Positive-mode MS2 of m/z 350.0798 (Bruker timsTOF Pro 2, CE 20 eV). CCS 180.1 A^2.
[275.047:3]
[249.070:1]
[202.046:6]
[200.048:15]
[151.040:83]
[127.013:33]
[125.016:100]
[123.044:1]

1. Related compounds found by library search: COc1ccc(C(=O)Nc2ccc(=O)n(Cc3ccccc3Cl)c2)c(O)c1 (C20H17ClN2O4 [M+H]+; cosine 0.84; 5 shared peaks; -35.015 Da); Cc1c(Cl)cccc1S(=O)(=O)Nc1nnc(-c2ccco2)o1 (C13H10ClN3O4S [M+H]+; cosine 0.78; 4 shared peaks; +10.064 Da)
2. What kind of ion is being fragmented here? [M+H]+
3. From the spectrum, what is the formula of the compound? C17H16ClNO5
4. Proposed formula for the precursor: C17H17ClNO5+
5. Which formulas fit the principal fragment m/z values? 275.047 C15H12ClO3+, 200.048 C9H11ClNO2+, 151.040 C8H7O3+, 125.016 C7H6Cl+
6. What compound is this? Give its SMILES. COc1ccc(O)c(C(=O)N(CC(=O)O)Cc2ccc(Cl)cc2)c1
